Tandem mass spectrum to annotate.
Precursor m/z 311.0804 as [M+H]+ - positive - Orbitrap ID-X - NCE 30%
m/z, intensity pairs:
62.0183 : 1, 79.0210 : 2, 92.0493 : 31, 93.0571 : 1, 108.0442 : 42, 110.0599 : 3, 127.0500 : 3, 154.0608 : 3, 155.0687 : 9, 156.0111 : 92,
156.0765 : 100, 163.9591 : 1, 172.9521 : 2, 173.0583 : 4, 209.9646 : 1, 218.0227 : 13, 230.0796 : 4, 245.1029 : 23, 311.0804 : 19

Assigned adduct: [M+H]+. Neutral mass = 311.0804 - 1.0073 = 310.0731 Da.
Searched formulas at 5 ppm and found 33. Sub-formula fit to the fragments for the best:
C12H14N4O4S -1.5 ppm, 99%
C10H8F2N8O2 -2.3 ppm, 91%
C11H12FN6O2P -3.9 ppm, 63%
Best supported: C12H14N4O4S, mass error -1.5 ppm, RDBE 8.
Fragment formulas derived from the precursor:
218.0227 C6H8N3O4S+, loss of C6H7N
156.0765 C6H10N3O2+, loss of C6H5NO2S
156.0111 C6H6NO2S+, loss of C6H9N3O2
155.0687 C6H9N3O2+, loss of C6H6NO2S
154.0608 C6H8N3O2+, loss of C6H7NO2S
92.0493 C6H6N+, loss of C6H9N3O4S
Suggested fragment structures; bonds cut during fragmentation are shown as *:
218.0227 *S(=O)(=O)Nc1cc(OC)nc(OC)n1
156.0765 *Nc1cc(OC)nc(OC)n1
156.0111 *S(=O)(=O)c1ccc(N)cc1
155.0687 *Nc1cc(OC)nc(OC)n1
Best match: sulfadimethoxine (C12H14N4O4S), SMILES COc1cc(NS(=O)(=O)c2ccc(N)cc2)nc(OC)n1
